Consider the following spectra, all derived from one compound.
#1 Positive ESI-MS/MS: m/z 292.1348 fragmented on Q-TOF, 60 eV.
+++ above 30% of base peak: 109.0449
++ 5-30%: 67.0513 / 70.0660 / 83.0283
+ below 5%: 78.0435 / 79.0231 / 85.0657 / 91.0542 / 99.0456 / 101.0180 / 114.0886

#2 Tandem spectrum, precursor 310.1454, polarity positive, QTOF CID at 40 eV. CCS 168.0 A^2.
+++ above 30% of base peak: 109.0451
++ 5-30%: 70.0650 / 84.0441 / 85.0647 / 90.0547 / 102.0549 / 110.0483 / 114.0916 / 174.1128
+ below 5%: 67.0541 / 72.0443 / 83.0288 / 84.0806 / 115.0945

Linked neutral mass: 309.1381 from 292.1348 as [M+H-H2O]+, 309.1381 from 310.1454 as [M+H]+
Question: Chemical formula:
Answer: C16H20FNO4
Question: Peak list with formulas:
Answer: from the [M+H]+ precursor, 174.1128 C8H16NO3+; 114.0916 C6H12NO+; 109.0451 C7H6F+; 102.0549 C4H8NO2+; 70.0650 C4H8N+
Question: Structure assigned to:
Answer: 3-[2-(4-fluorophenyl)-N-(oxan-4-yl)acetamido]propanoic acid
Question: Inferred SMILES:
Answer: O=C(O)CCN(C(=O)Cc1ccc(F)cc1)C1CCOCC1
